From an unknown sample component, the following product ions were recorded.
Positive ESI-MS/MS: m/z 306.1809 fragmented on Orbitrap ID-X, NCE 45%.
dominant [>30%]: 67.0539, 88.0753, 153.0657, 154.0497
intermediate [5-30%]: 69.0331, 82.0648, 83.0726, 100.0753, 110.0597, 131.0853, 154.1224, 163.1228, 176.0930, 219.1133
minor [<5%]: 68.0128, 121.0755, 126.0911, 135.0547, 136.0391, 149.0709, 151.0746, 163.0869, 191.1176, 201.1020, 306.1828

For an [M+H]+ ion, the uncharged species has mass 306.1809 - 1.0073 = 305.1736 Da.
Accurate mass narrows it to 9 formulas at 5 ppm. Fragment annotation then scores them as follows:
C16H23N3O3 -1.0 ppm, 97%
C10H24N7O2P +2.3 ppm, 65%
C9H20FN9O2 +4.0 ppm, 64%
On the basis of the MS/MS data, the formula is C16H23N3O3 (-1.0 ppm; 7 rings and double bonds).
Fragment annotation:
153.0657 C7H9N2O2+, loss of C9H15NO
110.0597 C6H8NO+, loss of C10H16N2O2
88.0753 C4H10NO+, loss of C12H14N2O2
69.0331 C4H5O+, loss of C12H19N3O2
67.0539 C5H7+, loss of C11H17N3O3
Explained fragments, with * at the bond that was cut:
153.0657 *NC(=O)c1cc(C2CC2)on1
110.0597 *c1cc(C2CC2)on1
88.0753 *N1CCOCC1
69.0331 *CCOCC*
The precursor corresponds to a C16H23N3O3 species with structure C1CN(C2(CNC(=O)c3cc(C4CC4)on3)CCC2)CCO1.
